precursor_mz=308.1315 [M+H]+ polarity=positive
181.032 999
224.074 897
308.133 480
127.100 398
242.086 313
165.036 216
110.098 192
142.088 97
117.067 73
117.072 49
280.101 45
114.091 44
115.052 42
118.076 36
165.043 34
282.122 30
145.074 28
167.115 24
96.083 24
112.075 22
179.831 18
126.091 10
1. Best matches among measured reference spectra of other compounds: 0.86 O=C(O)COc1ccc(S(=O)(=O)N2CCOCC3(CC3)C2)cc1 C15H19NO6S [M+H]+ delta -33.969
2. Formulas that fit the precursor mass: C16H21NO3S (0.0 ppm), C10H20F3NO6 (-0.2 ppm), C11H16F3N5O2 (-4.5 ppm), C12H20F2N3O2P (-6.2 ppm), C16H18FNO4 (+7.3 ppm); 31 CHNOPSFCl formulas within 10 ppm
3. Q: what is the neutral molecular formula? C16H21NO3S
4. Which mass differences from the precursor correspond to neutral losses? C2H4 (ethylene) to 280.101
5. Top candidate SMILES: O=S(=O)(c1ccc(C2CC2)cc1)N1CCOCC2(CC2)C1
6. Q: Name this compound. 8-(4-cyclopropylbenzenesulfonyl)-5-oxa-8-azaspiro[2.6]nonane
7. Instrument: Bruker timsTOF Pro 2
8. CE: 20 eV
9. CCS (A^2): 169.1
